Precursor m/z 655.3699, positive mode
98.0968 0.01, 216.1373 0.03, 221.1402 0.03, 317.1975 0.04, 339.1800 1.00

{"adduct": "[2M+Na]+", "formula": "C17H24N4O2", "smiles": "CCc1ccc(C2CC(C)CCN2C(=O)Nc2cnn(C)c2)o1", "instrument": "Bruker timsTOF Pro 2", "collision_energy": "40 eV", "ccs": "261.1"}
